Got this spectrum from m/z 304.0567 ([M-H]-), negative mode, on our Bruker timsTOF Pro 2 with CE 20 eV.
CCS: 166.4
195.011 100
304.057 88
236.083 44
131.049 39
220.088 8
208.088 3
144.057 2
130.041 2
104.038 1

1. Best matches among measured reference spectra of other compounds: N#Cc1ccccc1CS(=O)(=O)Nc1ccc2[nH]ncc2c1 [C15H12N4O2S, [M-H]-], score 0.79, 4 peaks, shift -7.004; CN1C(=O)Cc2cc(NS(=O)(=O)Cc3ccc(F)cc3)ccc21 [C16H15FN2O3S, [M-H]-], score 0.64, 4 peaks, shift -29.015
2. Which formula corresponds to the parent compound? C14H12FN3O2S
3. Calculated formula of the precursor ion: C14H11FN3O2S-
4. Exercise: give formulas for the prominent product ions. 195.011 C7H5N3O2S-
5. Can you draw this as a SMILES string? O=S(=O)(Cc1ccccc1F)Nc1ccc2[nH]ncc2c1
